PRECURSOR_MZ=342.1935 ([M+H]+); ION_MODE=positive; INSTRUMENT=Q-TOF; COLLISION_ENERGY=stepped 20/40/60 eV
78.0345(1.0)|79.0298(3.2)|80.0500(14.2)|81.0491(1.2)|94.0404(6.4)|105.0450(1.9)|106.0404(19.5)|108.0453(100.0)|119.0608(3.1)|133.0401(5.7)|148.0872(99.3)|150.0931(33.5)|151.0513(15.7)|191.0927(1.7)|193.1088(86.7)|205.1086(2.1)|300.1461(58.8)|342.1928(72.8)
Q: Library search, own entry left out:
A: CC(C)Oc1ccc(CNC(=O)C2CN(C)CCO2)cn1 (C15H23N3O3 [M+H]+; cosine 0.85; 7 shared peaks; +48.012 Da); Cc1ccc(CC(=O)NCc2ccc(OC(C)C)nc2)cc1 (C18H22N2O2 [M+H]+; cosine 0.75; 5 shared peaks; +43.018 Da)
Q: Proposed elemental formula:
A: C18H23N5O2
Q: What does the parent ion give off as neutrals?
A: C3H6 (propene) to 300.1461
Q: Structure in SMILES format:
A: CCCOc1ccc(CNC(=O)c2ccnc(N3CCCC3)n2)cn1
